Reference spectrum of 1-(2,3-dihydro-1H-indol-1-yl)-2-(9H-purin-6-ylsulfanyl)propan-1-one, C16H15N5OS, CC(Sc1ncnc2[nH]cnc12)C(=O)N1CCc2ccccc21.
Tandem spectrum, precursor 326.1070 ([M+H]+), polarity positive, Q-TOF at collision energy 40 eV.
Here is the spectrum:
strong (>30%): 179.0393 [C7H7N4S+]
medium (5-30%): 146.0977 [C10H12N+] 153.0237 [C5H5N4S+] 207.0338 [C8H7N4OS+]
weak (<5%): 119.0364 [C5H3N4+] 121.0514 [C5H5N4+]
CCS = 176.8
